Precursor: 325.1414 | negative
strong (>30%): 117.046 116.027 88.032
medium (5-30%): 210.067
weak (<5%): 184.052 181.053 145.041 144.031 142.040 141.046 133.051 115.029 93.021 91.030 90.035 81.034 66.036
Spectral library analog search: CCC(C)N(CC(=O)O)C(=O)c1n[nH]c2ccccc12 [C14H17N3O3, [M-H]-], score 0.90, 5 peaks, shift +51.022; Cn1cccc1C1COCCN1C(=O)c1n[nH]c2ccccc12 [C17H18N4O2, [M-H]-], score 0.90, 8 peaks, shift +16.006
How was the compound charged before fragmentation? [M-H]-
Which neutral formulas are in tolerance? C16H18N6O2 (-1.4 ppm), C18H21F3O2 (-2.1 ppm), C11H24ClFN6S (+9.5 ppm); 44 CHNOPSFCl formulas within 10 ppm
Candidate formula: C16H18N6O2
What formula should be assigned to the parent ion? C16H17N6O2-
Identify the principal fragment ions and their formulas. 210.067 C12H8N3O-, 145.041 C8H5N2O-, 117.046 C7H5N2-
Putative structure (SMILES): COC1CC(c2nncn2C)N(C(=O)c2n[nH]c3ccccc23)C1
Instrument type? Bruker timsTOF Pro 2
Which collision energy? 60 eV
Collision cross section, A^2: 177.8
